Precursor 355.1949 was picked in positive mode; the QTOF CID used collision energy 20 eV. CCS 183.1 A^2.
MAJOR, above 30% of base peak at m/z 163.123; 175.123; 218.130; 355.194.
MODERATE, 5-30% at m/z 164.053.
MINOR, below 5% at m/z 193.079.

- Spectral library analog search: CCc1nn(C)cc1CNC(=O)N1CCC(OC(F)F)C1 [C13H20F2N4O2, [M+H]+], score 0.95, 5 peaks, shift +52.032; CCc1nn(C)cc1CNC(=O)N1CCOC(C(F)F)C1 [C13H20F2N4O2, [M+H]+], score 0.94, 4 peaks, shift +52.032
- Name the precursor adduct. [M+H]+
- what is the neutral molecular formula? C17H24F2N4O2
- Formula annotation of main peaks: 175.123 C11H15N2+, 164.053 C6H8F2NO2+, 163.123 C10H15N2+
- Report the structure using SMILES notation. Cc1ccc(CNC(=O)N2CCC(OC(F)F)C2)c(N2CCCC2)n1
- Exam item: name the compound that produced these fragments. (3S)-3-(difluoromethoxy)-N-{[6-methyl-2-(pyrrolidin-1-yl)pyridin-3-yl]methyl}pyrrolidine-1-carboxamide
